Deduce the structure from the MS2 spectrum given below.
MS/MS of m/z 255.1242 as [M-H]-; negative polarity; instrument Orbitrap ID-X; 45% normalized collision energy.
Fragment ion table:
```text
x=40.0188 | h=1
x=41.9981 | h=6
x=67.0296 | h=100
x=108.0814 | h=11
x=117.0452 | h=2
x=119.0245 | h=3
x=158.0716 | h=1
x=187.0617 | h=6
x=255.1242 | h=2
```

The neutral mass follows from [M-H]- as 255.1242 + 1.0073 = 256.1315 Da.
Candidates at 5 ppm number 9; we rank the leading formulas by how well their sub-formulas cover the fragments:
C14H16N4O -3.6 ppm, 100%
C7H13FN10 +2.4 ppm, 88%
C9H16F4N4 +1.4 ppm, 86%
m/z 41.9981 -> CNO- (from C14H16N4O); no match within C7H13FN10.
Top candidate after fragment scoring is C14H16N4O at -3.6 ppm with RDBE 9.
Interpreting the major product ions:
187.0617 C9H7N4O-, loss of C5H8
119.0245 C6H3N2O-, loss of C8H12N2
67.0296 C3H3N2-, loss of C11H12N2O
41.9981 CNO-, loss of C13H15N3; cyanate
Interpreted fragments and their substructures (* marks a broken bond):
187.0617 *n1nccc1C(=O)Nc1ccncc1
119.0245 *C(=O)Nc1ccncc1
67.0296 *c1ccnn1*
Best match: O=C(Nc1ccncc1)c1ccnn1C1CCCC1 [C14H16N4O]
